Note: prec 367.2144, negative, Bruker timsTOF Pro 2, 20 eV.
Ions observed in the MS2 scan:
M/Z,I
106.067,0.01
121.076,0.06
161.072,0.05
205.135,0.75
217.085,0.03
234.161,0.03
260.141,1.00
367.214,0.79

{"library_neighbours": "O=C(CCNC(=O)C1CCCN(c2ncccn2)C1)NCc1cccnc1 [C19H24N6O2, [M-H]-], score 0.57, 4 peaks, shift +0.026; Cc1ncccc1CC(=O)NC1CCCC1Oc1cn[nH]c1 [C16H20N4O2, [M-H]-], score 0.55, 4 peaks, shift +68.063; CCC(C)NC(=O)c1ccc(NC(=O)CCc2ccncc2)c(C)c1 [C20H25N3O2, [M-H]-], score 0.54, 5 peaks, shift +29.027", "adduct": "[M-H]-", "neutral_mass": "368.2212", "formula": "C21H28N4O2", "smiles": "O=C(Cn1cnc2c1CCCC2)N(CCC)CC(=O)Nc1ccccc1C"}
